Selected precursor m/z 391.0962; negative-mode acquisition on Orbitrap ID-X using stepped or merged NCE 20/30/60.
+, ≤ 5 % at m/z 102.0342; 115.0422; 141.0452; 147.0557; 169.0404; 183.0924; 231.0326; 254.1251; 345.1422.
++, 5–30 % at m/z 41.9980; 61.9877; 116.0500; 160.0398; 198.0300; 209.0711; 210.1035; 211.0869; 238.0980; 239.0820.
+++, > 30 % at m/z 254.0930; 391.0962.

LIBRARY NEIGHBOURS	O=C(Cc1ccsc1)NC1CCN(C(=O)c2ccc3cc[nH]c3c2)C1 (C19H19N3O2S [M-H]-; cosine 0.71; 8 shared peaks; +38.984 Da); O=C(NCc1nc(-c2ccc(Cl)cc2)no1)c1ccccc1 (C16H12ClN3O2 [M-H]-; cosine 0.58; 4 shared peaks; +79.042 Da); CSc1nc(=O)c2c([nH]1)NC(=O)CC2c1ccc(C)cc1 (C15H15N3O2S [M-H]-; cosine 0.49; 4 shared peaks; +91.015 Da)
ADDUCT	[M-H]-
FORMULA	C21H17ClN4O2
DIAGNOSTIC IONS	41.9980 = cyanate
RDBE	15
GROUPS	amide, benzene ring, indole, pyrrolidine, aryl chloride
SMILES	O=C(c1cccc2[nH]ccc12)N1CCCC1c1nc(-c2cccc(Cl)c2)no1
NAME	4-{2-[3-(3-CHLOROPHENYL)-1,2,4-OXADIAZOL-5-YL]PYRROLIDINE-1-CARBONYL}-1H-INDOLE
